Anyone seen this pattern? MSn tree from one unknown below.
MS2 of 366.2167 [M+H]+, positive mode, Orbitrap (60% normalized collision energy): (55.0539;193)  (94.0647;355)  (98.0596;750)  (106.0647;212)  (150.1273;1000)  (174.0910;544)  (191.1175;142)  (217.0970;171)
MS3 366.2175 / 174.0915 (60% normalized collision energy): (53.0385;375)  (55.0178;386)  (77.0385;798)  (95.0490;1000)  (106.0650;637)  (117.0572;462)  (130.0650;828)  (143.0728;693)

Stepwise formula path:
C22H28N3O2+, minus C11H16N2O gives C11H12NO+
Elemental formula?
C22H27N3O2
Q: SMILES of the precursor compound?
CC(C)(C)c1ccc(NC(=O)NCC2CC(=O)N(c3ccccc3)C2)cc1
